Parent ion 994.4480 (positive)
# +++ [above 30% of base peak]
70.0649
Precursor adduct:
[M+H]+
Formula:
C43H67N11O12S2
Any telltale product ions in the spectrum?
70.0649 = pyrrolinium (proline/pyrrolidine immonium)
What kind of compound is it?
Carboxylic acids and derivatives / Amino acids, peptides, and analogues
Biosynthetic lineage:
Amino acids and Peptides > Oligopeptides > Cyclic peptides
Substructures:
amide; lactam; alcohol; primary amine; benzene ring; pyrrolidine
Translate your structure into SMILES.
CCOc1ccc(CC2NC(=O)CCSSCC(C(=O)N3CCCC3C(=O)NC(CCCN)C(=O)NCC(N)=O)NC(=O)C(CC(N)=O)NC(=O)C(C(C)O)NC(=O)C(C(C)CC)NC2=O)cc1
Molecule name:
Atosiban
Biological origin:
Taiwanofungus camphoratus
MS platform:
Orbitrap ID-X
Energy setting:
NCE 60%
